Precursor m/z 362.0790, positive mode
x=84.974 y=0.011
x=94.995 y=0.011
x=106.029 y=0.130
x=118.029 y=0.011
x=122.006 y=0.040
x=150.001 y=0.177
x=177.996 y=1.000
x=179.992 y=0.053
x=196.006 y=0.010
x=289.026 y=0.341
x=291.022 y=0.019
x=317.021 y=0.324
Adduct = [M+H]+
Neutral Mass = 361.0708
Formula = C14H14F3N3O3S
Fragments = 317.021 C12H8F3N2O3S+; 289.026 C11H8F3N2O2S+; 177.996 C8H4NO2S+
Smiles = FC(F)(F)CN(CC(=O)N(C)C)C(=O)c1csc(-c2ccoc2)n1
Name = 2-{1-[2-(furan-3-yl)-1,3-thiazol-4-yl]-N-(2,2,2-trifluoroethyl)formamido}-N,N-dimethylacetamide
Instrument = Bruker timsTOF Pro 2
Collision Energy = stepped 20/40/60 eV
Ccs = 171.8
